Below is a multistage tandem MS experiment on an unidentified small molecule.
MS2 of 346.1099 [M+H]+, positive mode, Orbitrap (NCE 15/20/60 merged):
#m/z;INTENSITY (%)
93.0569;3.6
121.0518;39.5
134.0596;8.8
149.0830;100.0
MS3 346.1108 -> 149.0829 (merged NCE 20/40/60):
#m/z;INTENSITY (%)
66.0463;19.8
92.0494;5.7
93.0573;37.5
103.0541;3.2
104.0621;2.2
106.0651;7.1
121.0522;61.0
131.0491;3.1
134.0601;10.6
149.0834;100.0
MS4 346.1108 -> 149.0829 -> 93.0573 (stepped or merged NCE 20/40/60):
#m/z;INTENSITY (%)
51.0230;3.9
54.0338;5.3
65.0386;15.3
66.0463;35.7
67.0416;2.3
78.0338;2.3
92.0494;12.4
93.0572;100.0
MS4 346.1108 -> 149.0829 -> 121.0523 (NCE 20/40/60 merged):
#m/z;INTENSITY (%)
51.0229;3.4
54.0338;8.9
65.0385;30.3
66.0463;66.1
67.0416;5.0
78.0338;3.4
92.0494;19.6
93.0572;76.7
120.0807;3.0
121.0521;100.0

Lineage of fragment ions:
C18H20NO4S+ -(C9H9O3S)-> C9H11NO+ -(C3H4O)-> C6H7N+
C18H20NO4S+ -(C9H9O3S)-> C9H11NO+ -(C2H4)-> C7H7NO+
Formula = C18H19NO4S
Smiles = O=S(=O)(Nc1cccc2c1OCCC2)c1ccc2c(c1)CCCO2
